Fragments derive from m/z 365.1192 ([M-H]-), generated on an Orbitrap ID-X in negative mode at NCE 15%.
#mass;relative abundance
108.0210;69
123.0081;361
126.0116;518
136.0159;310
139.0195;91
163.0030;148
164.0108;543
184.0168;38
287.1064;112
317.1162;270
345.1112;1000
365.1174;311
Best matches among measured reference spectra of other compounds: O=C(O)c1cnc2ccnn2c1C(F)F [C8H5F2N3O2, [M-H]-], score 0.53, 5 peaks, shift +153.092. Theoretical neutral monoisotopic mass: 366.1267. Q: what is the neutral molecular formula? C22H19FO4. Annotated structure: c1(OCC(=O)O)ccc(OCc2cccc(-c3ccccc3C)c2)cc1F.
